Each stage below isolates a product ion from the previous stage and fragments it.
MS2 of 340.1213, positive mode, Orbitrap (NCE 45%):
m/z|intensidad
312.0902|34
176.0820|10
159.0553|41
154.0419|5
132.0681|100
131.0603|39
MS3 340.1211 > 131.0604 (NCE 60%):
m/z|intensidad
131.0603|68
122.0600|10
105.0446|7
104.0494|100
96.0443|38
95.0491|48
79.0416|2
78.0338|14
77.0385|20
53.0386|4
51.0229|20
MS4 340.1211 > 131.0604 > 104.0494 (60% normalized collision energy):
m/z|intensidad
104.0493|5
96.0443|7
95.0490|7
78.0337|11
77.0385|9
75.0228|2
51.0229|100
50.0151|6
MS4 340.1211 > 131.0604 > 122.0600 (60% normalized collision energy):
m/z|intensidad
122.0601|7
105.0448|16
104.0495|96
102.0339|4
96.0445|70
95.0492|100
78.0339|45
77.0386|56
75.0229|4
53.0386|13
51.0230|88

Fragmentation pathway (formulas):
C19H19ClN3O+ -(C11H12ClNO)-> C8H7N2+ -(CHN)-> C7H6N+
ADDUCT: [M+H]+
FORMULA: C19H18ClN3O
SMILES: O=C(Cc1c[nH]c2ncccc12)NC1(c2ccc(Cl)cc2)CCC1
